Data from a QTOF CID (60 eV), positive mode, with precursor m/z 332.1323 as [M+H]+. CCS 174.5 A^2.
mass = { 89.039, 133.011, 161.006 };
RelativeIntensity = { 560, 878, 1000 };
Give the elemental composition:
C18H21NO3S
Fragment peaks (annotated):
161.006 C9H5OS+; 133.011 C8H5S+
DBE:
9
Which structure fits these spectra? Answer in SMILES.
O=C(c1cc2ccccc2s1)N1CCOCC2(CCOCC2)C1
